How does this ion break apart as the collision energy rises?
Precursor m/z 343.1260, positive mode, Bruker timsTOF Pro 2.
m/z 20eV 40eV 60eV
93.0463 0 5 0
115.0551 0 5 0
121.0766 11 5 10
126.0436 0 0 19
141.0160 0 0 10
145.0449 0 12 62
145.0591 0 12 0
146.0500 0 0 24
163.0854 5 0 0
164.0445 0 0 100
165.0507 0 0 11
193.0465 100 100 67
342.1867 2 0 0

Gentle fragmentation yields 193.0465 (C11H7F2O+) as the main ion, while stronger fragmentation makes 164.0445 (C10H6F2+) the main ion.
Q: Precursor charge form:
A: [M+H]+
Q: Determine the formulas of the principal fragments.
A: 193.0465 C11H7F2O+, 164.0445 C10H6F2+, 145.0449 C10H6F+
Q: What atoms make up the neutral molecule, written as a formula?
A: C19H16F2N2O2
Q: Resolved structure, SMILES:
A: c1cc(NC(C)=O)ccc1NCc1ccc(-c2c(F)cccc2F)o1
